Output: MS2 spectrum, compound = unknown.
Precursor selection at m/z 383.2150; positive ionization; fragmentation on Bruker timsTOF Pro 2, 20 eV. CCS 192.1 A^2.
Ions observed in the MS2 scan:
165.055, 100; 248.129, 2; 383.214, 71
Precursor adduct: [M+H]+. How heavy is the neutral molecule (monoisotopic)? 382.2068. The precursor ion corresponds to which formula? C20H29F2N2O3+. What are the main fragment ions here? 165.055 C9H9O3+. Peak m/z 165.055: C9H9O3+. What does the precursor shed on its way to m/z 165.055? C11H20F2N2. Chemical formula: C20H28F2N2O3. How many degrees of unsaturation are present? 7. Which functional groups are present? amide, methoxy, secondary amine, benzene ring, piperidine. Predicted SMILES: COc1ccc(C(=O)N2CCC(NC(C)C3CC(F)(F)C3)CC2)cc1OC.
